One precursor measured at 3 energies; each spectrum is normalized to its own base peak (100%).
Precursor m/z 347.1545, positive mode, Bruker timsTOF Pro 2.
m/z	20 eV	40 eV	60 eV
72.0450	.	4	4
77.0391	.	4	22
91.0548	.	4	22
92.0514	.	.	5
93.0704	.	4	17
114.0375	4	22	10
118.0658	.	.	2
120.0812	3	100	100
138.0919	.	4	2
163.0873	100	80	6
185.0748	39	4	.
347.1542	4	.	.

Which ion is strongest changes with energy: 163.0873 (C9H11N2O+) at the low end, 120.0812 (C8H10N+) at the high end.
{"adduct": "[M+H]+", "fragments": "185.0748 C8H13N2OS+; 163.0873 C9H11N2O+; 120.0812 C8H10N+; 114.0375 C5H8NS+; 91.0548 C7H7+; 77.0391 C6H5+", "formula": "C17H22N4O2S", "smiles": "CCc1ccnc(CNC(=O)N2CCOC(c3nc(C)cs3)C2)c1", "name": "N-[(4-ethylpyridin-2-yl)methyl]-2-(4-methyl-1,3-thiazol-2-yl)morpholine-4-carboxamide"}
